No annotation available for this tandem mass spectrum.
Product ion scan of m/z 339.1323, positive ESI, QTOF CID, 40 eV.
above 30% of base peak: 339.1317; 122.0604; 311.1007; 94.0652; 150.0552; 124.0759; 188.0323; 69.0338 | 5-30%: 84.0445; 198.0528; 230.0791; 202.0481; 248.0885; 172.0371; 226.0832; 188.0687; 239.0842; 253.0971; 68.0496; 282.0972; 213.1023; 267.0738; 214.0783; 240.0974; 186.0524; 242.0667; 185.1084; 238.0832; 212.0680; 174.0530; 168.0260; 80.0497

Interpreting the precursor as [M+H]+ gives M = 339.1323 - 1.0073, i.e. 338.1250 Da.
Formula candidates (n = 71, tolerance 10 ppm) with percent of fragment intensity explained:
C10H17F3N8S +0.4 ppm, 95%
C13H19N6O3P -1.8 ppm, 99%
C17H17F3N2O2 +2.4 ppm, 96%
C15H14N8O2 +3.1 ppm, 99%
C15H22N4OS2 +4.5 ppm, 97%
Coverage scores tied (C17H17F3N2O2, C15H14N8O2); formula set to C17H17F3N2O2 (+2.4 ppm, RDBE 9).
Key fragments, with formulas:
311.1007 C15H14F3N2O2+, loss of ethylene (C2H4)
188.0323 C8H5F3NO+, loss of C9H13NO
150.0552 C8H8NO2+, loss of C9H10F3N
124.0759 C7H10NO+, loss of C10H8F3NO
122.0604 C7H8NO+, loss of C10H10F3NO
94.0652 C6H8N+, loss of C11H10F3NO2
84.0445 C4H6NO+, loss of C13H12F3NO
Observed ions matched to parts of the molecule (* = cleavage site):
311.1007 *N(C(=O)c1oc(C2CC2)nc1C)c1ccc(C(F)(F)F)cc1
188.0323 *C(=O)N(*)c1ccc(C(F)(F)F)cc1
150.0552 *C(=O)c1oc(C2CC2)nc1C
124.0759 *c1oc(C2CC2)nc1C
Structure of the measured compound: 2-cyclopropyl-N-ethyl-4-methyl-N-[4-(trifluoromethyl)phenyl]-1,3-oxazole-5-carboxamide, C17H17F3N2O2, CCN(C(=O)c1oc(C2CC2)nc1C)c1ccc(C(F)(F)F)cc1.
